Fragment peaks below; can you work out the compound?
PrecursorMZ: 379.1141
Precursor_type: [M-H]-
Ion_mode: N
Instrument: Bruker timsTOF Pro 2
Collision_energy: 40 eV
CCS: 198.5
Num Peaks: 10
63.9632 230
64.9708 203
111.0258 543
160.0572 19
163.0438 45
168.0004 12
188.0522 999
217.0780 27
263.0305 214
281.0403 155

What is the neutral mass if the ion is [M-H]-? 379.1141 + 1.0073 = 380.1214 Da.
Mass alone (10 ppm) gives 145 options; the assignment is C18H21FN2O4S, error +2.0 ppm, RDBE 9.
Explaining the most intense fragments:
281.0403 C12H10FN2O3S-, loss of C6H10O
263.0305 C12H8FN2O2S-, loss of C6H12O2
188.0522 C11H7FNO-, loss of C7H13NO3S
163.0438 C6H11O3S-, loss of C12H9FN2O
111.0258 C6H4FO-, loss of C12H16N2O3S
64.9708 HO2S-, loss of C18H19FN2O2
63.9632 O2S-, loss of C18H20FN2O2
Identified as O=S(=O)(CCC1CCCO1)NCc1ccc(Oc2cccc(F)c2)nc1 (molecular formula C18H21FN2O4S).
Heads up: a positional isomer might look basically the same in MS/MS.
